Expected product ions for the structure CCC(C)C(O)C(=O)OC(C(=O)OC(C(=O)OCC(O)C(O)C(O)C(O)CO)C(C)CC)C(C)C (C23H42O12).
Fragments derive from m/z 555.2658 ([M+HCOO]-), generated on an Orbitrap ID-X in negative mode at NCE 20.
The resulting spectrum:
Product m/z	rel_int	label
117.0554	31	C5H9O3-
131.0710	100	C6H11O3-
231.1229	14	C11H19O5-
245.1382	4	C12H21O5-
281.1224	3	C11H21O8-
295.1378	8	C12H23O8-
345.1896	21	C17H29O7-
